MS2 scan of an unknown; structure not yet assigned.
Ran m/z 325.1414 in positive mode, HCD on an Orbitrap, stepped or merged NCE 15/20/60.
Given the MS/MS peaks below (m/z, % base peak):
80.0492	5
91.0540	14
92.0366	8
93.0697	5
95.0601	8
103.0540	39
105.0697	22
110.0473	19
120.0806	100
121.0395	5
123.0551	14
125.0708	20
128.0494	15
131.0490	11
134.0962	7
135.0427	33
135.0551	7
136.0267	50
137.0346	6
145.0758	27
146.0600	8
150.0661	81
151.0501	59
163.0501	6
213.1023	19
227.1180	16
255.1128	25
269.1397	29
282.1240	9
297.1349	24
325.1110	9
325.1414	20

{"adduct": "[M+H]+", "formula": "C16H16N6O2", "smiles": "COc1ncccc1NC(=O)C(Cc1ccccc1)n1cnnn1"}
